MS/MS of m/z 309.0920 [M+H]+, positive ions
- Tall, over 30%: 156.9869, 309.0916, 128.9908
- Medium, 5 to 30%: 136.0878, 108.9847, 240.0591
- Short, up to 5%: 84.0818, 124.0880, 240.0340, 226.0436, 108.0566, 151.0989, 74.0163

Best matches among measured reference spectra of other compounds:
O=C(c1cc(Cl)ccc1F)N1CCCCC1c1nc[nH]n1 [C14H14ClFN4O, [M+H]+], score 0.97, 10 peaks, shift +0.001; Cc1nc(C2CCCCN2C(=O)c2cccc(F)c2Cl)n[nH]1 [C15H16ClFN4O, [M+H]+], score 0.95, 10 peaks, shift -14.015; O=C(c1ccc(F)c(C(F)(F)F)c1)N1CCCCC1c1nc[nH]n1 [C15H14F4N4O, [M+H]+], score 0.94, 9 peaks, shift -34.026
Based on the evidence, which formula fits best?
C14H14ClFN4O
Candidate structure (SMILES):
c1(C2CCCCN2C(=O)c2cccc(Cl)c2F)nc[nH]n1
What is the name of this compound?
1-(3-chloro-2-fluorobenzoyl)-2-(1H-1,2,4-triazol-3-yl)piperidine
MS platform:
Bruker timsTOF Pro 2
CE:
stepped 20/40/60 eV
CCS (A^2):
168.7
